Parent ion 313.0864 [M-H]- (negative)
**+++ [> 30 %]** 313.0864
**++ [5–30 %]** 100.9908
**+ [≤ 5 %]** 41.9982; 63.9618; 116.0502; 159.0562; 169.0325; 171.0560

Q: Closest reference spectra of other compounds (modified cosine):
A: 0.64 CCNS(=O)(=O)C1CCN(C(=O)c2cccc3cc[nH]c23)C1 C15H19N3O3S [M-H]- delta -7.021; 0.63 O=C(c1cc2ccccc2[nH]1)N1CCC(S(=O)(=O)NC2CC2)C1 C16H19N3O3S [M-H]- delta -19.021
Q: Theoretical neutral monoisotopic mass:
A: 314.0934
Q: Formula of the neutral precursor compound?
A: C16H15ClN4O
Q: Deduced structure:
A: O=C(c1cc2ccccc2[nH]1)N1CC(Cn2cc(Cl)cn2)C1
Q: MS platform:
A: Orbitrap ID-X
Q: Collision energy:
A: NCE 20%
